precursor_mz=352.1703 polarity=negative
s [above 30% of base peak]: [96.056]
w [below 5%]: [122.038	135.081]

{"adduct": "[M-H]-", "formula": "C17H27N3O3S", "precursor_ion": "C17H26N3O3S-", "groups": "amide, sulfone, pyrazole", "smiles": "Cc1cc(NC(=O)CCC2CCCCC2)n(C2CCS(=O)(=O)C2)n1", "instrument": "Bruker timsTOF Pro 2", "collision_energy": "60 eV", "ccs": "199.9"}
